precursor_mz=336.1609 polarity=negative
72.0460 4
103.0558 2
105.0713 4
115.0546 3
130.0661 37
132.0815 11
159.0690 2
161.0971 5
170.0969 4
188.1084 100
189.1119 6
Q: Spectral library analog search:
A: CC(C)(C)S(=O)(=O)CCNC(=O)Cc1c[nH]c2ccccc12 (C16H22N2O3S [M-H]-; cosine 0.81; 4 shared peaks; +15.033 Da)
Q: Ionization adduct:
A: [M-H]-
Q: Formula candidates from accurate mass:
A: C13H25ClFN5O2 (+0.3 ppm), C21H23NO3 (+1.1 ppm), C14H29ClN3O2P (-1.2 ppm), C16H24ClN5O (+3.7 ppm), C16H32ClNS2 (+5.1 ppm); 37 CHNOPSFCl formulas within 10 ppm
Q: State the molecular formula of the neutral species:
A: C21H23NO3
Q: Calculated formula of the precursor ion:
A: C21H22NO3-
Q: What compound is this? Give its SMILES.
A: C1CN(C(=O)C(C)Cc2ccc(C)cc2)Cc2cc(C(=O)O)ccc21
Q: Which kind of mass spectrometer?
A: Bruker timsTOF Pro 2
Q: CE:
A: 40 eV
Q: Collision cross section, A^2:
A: 182.0
